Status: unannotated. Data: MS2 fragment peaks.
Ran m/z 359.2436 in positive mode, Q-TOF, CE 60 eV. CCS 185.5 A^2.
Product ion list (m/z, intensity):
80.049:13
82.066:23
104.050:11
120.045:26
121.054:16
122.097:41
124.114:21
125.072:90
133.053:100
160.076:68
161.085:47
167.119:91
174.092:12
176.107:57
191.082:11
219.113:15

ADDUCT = [M+H]+
FORMULA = C20H30N4O2
GROUPS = methoxy; tertiary amine; aniline nitrogen; urea; benzene ring; pyrrolidine
SMILES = COc1ccccc1N1CCC(NC(=O)NCC2CCN(C3CC3)C2)C1
